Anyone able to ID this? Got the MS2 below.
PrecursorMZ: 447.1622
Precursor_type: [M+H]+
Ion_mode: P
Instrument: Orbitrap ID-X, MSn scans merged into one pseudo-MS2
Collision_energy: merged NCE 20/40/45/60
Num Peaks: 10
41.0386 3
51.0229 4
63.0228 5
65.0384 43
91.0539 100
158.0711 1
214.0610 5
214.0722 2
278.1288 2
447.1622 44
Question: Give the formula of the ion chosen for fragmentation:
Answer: C25H21F2N4O2+
Question: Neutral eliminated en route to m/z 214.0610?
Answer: C14H13F2N
Question: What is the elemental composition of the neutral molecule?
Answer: C25H20F2N4O2
Question: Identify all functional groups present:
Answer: amide; lactam; benzene ring; imidazole; aryl fluoride
Question: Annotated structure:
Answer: c1(F)ccc(CNC(=O)c2ccc3c(c2)nc2n3CCN(Cc3ccccc3)C2=O)c(F)c1
